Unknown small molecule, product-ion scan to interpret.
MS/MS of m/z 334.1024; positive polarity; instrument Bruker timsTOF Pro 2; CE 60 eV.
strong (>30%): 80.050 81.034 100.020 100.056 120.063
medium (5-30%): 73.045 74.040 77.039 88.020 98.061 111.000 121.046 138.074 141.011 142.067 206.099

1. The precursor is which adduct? [M+H]+
2. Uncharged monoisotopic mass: 333.0943
3. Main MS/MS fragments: 206.099 C9H14F2NO2+, 120.063 C5H8F2N+, 100.056 C5H7FN+, 100.020 C4H3FNO+, 98.061 C5H8NO+, 81.034 C5H5O+, 80.050 C5H6N+, 73.045 C4H6F+
4. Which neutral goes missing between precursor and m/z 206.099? C6H5ClO
5. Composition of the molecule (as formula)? C15H18ClF2NO3
6. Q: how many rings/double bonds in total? 6
7. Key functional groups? amide; alcohol; benzene ring; pyrrolidine; aryl chloride
8. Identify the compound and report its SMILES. O=C(CCCOc1ccccc1Cl)N1CC(F)(F)CC1CO
9. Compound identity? 4-(2-chlorophenoxy)-1-[4,4-difluoro-2-(hydroxymethyl)pyrrolidin-1-yl]butan-1-one
